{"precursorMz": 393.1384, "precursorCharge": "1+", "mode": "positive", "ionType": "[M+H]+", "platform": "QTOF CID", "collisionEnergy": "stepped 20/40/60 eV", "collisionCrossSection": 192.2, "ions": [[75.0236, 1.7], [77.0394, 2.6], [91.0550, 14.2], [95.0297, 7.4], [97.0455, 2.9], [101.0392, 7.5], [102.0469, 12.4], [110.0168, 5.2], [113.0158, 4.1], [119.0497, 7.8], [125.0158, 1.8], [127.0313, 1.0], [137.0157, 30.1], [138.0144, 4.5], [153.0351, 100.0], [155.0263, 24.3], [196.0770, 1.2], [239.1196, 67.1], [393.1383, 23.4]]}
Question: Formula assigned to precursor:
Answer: C20H23ClFN2O3+
Question: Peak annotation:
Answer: 155.0263 C8H8ClO+; 153.0351 C8H6FO2+; 137.0157 C8H6Cl+; 119.0497 C8H7O+; 113.0158 C6H6Cl+; 102.0469 C8H6+; 95.0297 C6H4F+
Question: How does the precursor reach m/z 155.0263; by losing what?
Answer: C12H15FN2O2
Question: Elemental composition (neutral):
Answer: C20H22ClFN2O3
Question: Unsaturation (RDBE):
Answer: 10
Question: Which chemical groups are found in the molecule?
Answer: amide, alcohol, methoxy, tertiary amine, benzene ring, piperazine, aryl fluoride
Question: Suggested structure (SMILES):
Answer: N1(C(=O)c2cc(F)ccc2OC)CCN(C(CO)c2ccc(Cl)cc2)CC1
